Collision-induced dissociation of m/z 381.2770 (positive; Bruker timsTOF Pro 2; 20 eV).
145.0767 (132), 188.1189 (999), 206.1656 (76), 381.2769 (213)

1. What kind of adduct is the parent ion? [M+H]+
2. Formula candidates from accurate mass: C22H32N6 (+2.3 ppm), C16H34F2N6O2 (-3.7 ppm), C14H36N8O2S (+4.0 ppm), C23H37FO3 (-7.8 ppm); 27 CHNOPSFCl formulas within 10 ppm
3. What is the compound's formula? C22H32N6
4. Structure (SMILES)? CCN1CCCC(CN(C)Cc2cn3cc(C)ccc3n2)C1c1cnn(C)c1
